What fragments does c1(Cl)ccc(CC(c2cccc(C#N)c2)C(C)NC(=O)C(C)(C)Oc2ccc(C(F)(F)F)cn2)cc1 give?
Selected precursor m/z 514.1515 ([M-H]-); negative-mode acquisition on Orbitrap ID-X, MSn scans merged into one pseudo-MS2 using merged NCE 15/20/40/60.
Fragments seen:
514.150 5
428.113 7
351.126 2
240.058 8
162.017 100
142.011 17
122.005 3
115.000 13
102.035 4
94.994 6
74.003 7
66.999 8
